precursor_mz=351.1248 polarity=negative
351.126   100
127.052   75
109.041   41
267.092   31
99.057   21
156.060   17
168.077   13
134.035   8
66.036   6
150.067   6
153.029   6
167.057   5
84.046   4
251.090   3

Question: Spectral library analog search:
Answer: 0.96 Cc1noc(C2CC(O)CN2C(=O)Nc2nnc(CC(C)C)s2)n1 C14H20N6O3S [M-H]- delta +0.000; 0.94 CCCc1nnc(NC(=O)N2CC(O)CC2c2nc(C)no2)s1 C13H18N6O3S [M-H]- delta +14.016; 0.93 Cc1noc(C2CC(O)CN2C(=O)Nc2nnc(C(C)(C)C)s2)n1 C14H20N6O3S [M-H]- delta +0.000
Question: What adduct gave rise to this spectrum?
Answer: [M-H]-
Question: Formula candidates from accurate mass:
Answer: C14H20N6O3S (+0.9 ppm), C17H22FN2O3P (-8.9 ppm), C10H21F4N4O3P (+9.5 ppm); 84 CHNOPSFCl formulas within 10 ppm
Question: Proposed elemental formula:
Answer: C14H20N6O3S
Question: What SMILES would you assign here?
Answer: CCCCc1nnc(NC(=O)N2CC(O)CC2c2nc(C)no2)s1
Question: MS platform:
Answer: Bruker timsTOF Pro 2
Question: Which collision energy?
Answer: 20/40/60 eV combined
Question: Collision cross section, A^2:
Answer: 192.2
